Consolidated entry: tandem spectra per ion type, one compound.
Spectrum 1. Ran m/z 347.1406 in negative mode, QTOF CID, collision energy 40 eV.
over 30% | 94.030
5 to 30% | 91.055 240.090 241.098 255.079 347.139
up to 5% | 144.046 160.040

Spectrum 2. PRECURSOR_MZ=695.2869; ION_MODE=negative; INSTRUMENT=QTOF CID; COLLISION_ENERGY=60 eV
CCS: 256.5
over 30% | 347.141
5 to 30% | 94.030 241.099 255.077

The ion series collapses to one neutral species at 348.1479 from 347.1406 as [M-H]-; 348.1471 from 695.2869 as [2M-H]-.
Question: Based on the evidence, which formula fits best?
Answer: C21H20N2O3
Question: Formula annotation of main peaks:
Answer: from the [2M-H]- precursor, 347.141 C21H19N2O3-; 255.077 C14H11N2O3-; 241.099 C14H13N2O2-; 94.030 C5H4NO-
Question: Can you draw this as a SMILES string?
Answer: O=C(NCc1cccc(COCc2ccccc2)c1)c1cc[nH]c(=O)c1
